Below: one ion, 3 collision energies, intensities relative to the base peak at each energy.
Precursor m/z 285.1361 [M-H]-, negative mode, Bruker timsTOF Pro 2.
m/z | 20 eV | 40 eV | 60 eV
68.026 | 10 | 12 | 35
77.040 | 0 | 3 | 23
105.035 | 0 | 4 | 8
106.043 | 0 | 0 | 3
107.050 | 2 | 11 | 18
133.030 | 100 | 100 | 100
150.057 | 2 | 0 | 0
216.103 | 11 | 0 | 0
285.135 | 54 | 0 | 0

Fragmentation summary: 216.103 C13H14NO2-; 133.030 C8H5O2-; 107.050 C7H7O-; 77.040 C6H5-; 68.026 C2H2N3-
Best-fit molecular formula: C15H18N4O2
Structure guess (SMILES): O=C(Cc1ccccc1O)N1CCCC1Cn1ccnn1
